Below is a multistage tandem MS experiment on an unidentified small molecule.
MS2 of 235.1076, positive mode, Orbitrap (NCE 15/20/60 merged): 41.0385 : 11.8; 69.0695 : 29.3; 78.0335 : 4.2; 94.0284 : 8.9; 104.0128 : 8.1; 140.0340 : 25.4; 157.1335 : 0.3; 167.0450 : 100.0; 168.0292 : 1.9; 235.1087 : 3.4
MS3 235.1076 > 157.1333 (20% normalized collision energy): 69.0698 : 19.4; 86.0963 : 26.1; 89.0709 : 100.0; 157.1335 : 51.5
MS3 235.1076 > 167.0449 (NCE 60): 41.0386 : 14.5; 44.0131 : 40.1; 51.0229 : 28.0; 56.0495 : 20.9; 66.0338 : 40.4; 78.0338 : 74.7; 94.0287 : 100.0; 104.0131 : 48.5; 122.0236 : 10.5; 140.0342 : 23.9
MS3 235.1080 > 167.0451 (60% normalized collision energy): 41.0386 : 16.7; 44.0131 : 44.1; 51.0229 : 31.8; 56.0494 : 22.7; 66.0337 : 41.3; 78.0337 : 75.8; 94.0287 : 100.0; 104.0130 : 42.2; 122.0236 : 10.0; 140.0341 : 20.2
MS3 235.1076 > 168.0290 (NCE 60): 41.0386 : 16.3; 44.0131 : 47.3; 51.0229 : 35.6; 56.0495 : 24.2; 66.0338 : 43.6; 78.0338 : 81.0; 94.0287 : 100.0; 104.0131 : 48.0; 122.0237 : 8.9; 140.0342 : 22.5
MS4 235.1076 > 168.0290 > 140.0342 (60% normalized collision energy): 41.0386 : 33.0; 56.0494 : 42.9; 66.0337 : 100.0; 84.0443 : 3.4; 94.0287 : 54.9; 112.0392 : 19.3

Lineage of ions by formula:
C12H15N2O3+ -(C5H8)-> C7H7N2O3+
C12H15N2O3+ -(C5H8)-> C7H7N2O3+
- Ionized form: [M+H]+
- What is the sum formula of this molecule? C12H14N2O3
- Propose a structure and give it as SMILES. CC1(NC(=O)c2cccc(C(=O)O)n2)CCC1
